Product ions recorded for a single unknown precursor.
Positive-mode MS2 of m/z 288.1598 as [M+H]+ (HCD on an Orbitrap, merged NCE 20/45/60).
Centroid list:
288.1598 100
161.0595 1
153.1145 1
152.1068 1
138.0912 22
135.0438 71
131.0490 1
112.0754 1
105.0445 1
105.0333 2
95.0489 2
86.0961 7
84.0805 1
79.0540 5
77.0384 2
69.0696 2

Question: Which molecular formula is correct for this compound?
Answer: C17H21NO3
Question: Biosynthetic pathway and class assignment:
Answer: Alkaloids / Lysine alkaloids
Question: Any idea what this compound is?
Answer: Piperanine
Question: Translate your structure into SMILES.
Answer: O=C(C=CCCc1ccc2c(c1)OCO2)N1CCCCC1
Question: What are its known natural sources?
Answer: Piper tuberculatum, Piper swartzianum, Piper nigrum and 5 more
